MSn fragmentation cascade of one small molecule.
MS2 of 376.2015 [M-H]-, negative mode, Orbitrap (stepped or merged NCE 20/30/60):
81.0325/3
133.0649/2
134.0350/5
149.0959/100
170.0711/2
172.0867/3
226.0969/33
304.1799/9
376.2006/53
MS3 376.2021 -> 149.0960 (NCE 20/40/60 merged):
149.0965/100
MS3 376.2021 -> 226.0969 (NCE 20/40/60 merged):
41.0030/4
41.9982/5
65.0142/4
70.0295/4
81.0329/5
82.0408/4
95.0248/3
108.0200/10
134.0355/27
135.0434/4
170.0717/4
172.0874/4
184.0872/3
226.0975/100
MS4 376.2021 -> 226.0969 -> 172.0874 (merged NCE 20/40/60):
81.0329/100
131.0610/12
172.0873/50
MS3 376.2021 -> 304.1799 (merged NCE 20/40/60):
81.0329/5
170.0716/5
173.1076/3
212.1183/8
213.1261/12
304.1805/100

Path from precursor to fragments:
C23H26N3O2- -(C10H14O)-> C13H12N3O- -(C3H2O)-> C10H10N3-
C23H26N3O2- -(C3H4O2)-> C20H22N3-
1. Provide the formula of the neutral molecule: C23H27N3O2
2. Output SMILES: O=C(Nc1ccnn1Cc1ccccc1)C(C)Oc1cc(C)ccc1C(C)C
